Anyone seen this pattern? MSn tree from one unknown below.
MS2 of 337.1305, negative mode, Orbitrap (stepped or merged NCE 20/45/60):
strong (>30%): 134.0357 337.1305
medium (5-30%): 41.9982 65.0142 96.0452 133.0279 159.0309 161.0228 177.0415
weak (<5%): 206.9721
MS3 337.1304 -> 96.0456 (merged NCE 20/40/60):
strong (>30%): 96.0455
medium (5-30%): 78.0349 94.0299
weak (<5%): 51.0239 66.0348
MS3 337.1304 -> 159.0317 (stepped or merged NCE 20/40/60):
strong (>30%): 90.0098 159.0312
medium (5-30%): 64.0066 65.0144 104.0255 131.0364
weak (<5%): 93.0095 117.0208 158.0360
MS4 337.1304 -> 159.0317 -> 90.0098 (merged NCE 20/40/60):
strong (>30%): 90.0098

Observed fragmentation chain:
C18H17N4O3- -(C13H11N3O2)-> C5H6NO-
C18H17N4O3- -(C11H14O2)-> C7H3N4O-
Adduct	[M-H]-
Formula	C18H18N4O3
Name	N-({1-[hydroxy(phenyl)methyl]cyclopropyl}methyl)-7-oxo-4H,7H-pyrazolo[1,5-a]pyrimidine-3-carboxamide
Smiles	O=C(NCC1(C(O)c2ccccc2)CC1)c1c[nH]n2c(=O)ccnc12
